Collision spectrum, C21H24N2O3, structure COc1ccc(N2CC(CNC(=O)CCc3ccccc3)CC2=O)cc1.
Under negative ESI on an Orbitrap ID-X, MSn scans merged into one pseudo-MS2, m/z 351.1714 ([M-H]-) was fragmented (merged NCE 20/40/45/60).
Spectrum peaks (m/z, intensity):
- 41.0031 <9> C2HO-
- 41.9983 <41> CNO-
- 50.0035 <13> C3N-
- 66.0349 <8> C4H4N-
- 67.0299 <50>
- 92.0506 <18> C6H6N-
- 93.0458 <58> C5H5N2-
- 117.0458 <17>
- 120.0454 <51> C7H6NO-
- 144.0566 <72>
- 148.0768 <14> C9H10NO-
- 160.0403 <34> C9H6NO2-
- 204.0905 <11> C11H12N2O2-
- 219.1139 <8> C12H15N2O2-
- 305.1044 <100> C19H15NO3-
- 351.1720 <38> C21H23N2O3-
